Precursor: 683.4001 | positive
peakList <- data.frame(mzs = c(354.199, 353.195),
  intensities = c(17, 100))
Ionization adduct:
[2M+Na]+
From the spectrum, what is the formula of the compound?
C18H26N4O2
MS2 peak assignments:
353.195 C18H26N4NaO2+
Which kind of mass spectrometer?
Bruker timsTOF Pro 2
Energy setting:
60 eV
Collision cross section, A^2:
263.6
